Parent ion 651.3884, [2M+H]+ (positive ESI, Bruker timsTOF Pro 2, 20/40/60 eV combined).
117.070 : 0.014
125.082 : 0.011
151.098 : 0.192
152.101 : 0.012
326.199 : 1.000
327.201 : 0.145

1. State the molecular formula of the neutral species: C18H23N5O
2. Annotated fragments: 326.199 C18H24N5O+, 151.098 C7H11N4+
3. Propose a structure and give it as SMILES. Cc1nnc2n1CC(C(=O)N(C)C1Cc3ccccc3C1)N(C)C2
4. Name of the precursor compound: N-(2,3-dihydro-1H-inden-2-yl)-N,3,7-trimethyl-5H,6H,7H,8H-[1,2,4]triazolo[4,3-a]pyrazine-6-carboxamide
